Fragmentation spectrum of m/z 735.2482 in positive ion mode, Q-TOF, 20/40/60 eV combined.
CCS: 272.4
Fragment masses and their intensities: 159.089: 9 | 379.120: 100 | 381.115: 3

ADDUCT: [2M+Na]+
NEUTRAL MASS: 356.1292
FORMULA: C20H21ClN2O2
FRAGMENTS: 159.089 C8H12N2Na+
GROUPS: amide; benzene ring; pyridine; aryl chloride
SMILES: CCN(Cc1ccccn1)C(=O)C1CC12CCOc1ccc(Cl)cc12
